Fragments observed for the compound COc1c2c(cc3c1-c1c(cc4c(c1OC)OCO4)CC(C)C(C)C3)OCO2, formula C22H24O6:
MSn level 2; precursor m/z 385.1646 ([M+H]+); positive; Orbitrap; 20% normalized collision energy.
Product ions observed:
[285.0753, 23%]
[315.0858, 24%]
[355.1532, 19%]
[385.1637, 100%]
